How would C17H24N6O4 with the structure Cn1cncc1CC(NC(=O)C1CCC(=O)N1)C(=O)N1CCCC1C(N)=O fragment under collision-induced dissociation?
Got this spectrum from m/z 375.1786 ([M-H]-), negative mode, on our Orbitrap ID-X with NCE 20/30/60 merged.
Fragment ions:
<peaks>
261.0985, 100 "C12H13N4O3-"
375.1772, 79 "C17H23N6O4-"
178.0619, 49 "C8H8N3O2-"
127.0510, 36 "C5H7N2O2-"
357.1668, 23 "C17H21N6O3-"
247.1193, 18 "C12H15N4O2-"
109.0403, 15 "C5H5N2O-"
262.1062, 15
41.9981, 14 "CNO-"
166.0382, 12
218.0926, 9 "C11H12N3O2-"
113.0716, 9 "C5H9N2O-"
</peaks>
